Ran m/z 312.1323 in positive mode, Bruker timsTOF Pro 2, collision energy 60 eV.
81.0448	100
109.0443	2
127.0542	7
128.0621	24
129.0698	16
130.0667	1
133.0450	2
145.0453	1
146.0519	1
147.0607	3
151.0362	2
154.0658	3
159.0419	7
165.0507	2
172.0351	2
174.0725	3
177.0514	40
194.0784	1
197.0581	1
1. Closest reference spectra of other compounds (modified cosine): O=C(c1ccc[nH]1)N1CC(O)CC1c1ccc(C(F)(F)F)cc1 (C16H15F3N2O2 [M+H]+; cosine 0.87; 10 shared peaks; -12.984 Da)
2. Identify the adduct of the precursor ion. [M+H]+
3. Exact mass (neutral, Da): 311.1245
4. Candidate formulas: C15H16F3N3O (+1.5 ppm), C13H21N5S2 (+3.8 ppm), C9H18F5N3O3 (-5.8 ppm), C11H23Cl2N5O (-9.5 ppm), C14H18FN3O4 (-10.0 ppm); 36 CHNOPSFCl formulas within 10 ppm
5. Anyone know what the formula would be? C15H16F3N3O
6. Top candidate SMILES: c1ccc(C2CC(O)CN2Cc2c[nH]cn2)cc1C(F)(F)F
7. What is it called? 1-[(1H-imidazol-4-yl)methyl]-5-[3-(trifluoromethyl)phenyl]pyrrolidin-3-ol
